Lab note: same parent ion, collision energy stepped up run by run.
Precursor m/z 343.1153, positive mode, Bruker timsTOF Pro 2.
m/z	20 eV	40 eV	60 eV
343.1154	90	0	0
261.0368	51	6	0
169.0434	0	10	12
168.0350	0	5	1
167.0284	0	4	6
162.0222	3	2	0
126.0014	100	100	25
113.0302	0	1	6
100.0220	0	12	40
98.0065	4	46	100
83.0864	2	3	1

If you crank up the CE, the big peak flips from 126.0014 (C5H4NOS+) to 98.0065 (C4H4NS+).
ADDUCT	[M+H]+
FORMULA	C15H22N2O3S2
SMILES	Cc1ncc(C(=O)N(C2CCCCC2)C2CCS(=O)(=O)C2)s1
